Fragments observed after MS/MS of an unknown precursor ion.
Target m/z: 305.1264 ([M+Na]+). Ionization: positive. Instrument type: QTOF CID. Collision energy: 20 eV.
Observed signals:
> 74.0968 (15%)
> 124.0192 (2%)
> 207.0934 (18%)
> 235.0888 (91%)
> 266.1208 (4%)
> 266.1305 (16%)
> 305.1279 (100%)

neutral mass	282.1380
fragments	235.0888 C12H12FN2O2+; 207.0934 C11H12FN2O+; 74.0968 C4H12N+
formula	C14H19FN2O3
smiles	O=C(c1ncccc1OC(C)C)N1CCOC(CF)C1
name	2-(fluoromethyl)-4-[3-(propan-2-yloxy)pyridine-2-carbonyl]morpholine
